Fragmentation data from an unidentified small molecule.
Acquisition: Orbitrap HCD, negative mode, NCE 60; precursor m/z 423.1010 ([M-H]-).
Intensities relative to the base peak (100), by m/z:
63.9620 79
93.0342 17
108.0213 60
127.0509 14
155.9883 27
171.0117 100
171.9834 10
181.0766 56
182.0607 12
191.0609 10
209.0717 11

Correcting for [M-H]-, the parent compound comes out at 423.1010 + 1.0073 = 424.1083 Da.
For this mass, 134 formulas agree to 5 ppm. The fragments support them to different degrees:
C16H21N6O4PS 0.0 ppm, 100%
C17H21ClN6O3S -0.4 ppm, 100%
C10H20F4N8O2S2 -0.9 ppm, 100%
C15H17FN8O4S +1.2 ppm, 100%
C22H20N2O5S -2.4 ppm, 100%
Tied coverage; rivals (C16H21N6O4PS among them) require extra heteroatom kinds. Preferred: C22H20N2O5S, -2.4 ppm, RDBE 14.
MS2 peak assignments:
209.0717 C13H9N2O-, loss of C9H10O4S
191.0609 C13H7N2-, loss of C9H12O5S
181.0766 C12H9N2-, loss of C10H10O5S
171.0117 C7H7O3S-, loss of C15H12N2O2
155.9883 C6H4O3S-, loss of C16H15N2O2
93.0342 C6H5O-, loss of C16H14N2O4S
63.9620 O2S-, loss of C22H19N2O3
Interpreted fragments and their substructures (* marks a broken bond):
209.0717 *N(*)c1ccccc1C=Cc1cc[n+]([O-])cc1
171.0117 *S(=O)(=O)c1ccc(OC)cc1
155.9883 *Oc1ccc(S(*)(=O)=O)cc1
93.0342 *Oc1ccc(*)cc1
Assigned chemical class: Benzene and substituted derivatives / Sulfanilides
The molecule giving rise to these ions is COc1ccc(S(=O)(=O)N(C(C)=O)c2ccccc2C=Cc2cc[n+]([O-])cc2)cc1 (C22H20N2O5S).
Isomers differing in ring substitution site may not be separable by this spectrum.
